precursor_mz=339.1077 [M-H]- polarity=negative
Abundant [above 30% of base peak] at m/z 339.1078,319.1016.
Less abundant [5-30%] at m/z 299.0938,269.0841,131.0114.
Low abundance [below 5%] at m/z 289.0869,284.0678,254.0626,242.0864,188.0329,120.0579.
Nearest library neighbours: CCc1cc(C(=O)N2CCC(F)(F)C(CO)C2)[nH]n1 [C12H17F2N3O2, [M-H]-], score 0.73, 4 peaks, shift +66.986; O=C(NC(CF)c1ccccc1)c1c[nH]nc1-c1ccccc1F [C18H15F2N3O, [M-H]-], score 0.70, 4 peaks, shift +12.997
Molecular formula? C15H15F3N4O2
Report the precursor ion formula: C15H14F3N4O2-
Interpreted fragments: 319.1016 C15H13F2N4O2-; 299.0938 C15H12FN4O2-; 269.0841 C14H10FN4O-; 131.0114 C6H2F3-
In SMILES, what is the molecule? CN(CC1OCCC1c1ncn[nH]1)C(=O)c1ccc(F)c(F)c1F
MS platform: Bruker timsTOF Pro 2
Collision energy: 20 eV
CCS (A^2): 177.6
